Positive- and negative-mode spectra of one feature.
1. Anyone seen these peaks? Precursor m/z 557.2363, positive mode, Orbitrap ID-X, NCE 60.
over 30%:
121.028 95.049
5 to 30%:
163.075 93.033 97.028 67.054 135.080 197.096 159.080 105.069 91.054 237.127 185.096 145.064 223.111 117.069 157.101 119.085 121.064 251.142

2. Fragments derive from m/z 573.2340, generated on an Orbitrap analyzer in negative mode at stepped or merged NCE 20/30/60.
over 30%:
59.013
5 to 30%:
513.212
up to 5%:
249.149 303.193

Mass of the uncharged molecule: 574.2396 from 557.2363 as [M+H-H2O]+, 574.2413 from 573.2340 as [M-H]-.
{"formula": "C30H38O11", "fragments": "from the [M-H]- precursor, 513.212 C28H33O9-; 59.013 C2H3O2-", "name": "Isochuanliansu", "smiles": "CC(=O)OC1CC(O)C23COC(O)C1(C)C2CC(O)C1(C)C2C(=O)CC(c4ccoc4)C2(C)C(OC(C)=O)C(=O)C13", "reported_from": "Melia azedarach"}
